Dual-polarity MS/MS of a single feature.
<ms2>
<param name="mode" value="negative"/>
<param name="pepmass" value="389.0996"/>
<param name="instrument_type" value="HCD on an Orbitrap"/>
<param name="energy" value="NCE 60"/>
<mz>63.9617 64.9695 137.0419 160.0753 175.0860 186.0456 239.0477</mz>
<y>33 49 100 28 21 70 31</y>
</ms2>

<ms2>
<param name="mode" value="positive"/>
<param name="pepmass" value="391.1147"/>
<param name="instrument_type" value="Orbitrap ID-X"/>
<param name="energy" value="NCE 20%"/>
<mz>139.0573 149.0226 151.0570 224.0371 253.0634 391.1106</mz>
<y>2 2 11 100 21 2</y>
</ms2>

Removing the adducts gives 390.1069 from 389.0996 as [M-H]-, 390.1074 from 391.1147 as [M+H]+.
1. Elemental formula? C19H22N2O3S2
2. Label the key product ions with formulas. from the [M-H]- precursor, 186.0456 C7H10N2O2S-; 160.0753 C10H10NO-; 137.0419 C8H9S-; 64.9695 HO2S-; 63.9617 O2S-
3. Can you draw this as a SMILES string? O=C1CCCN1c1ccc(S(=O)(=O)NCc2csc3c2CCCC3)cc1
